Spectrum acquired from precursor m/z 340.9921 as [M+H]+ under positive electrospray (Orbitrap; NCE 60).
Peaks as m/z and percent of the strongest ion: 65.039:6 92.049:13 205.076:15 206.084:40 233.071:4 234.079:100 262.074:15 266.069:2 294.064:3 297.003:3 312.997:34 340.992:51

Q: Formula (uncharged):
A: C16H9BrN2O2
Q: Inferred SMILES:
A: O=c1oc2ccc(Br)cc2cc1-c1nc2ccccc2[nH]1
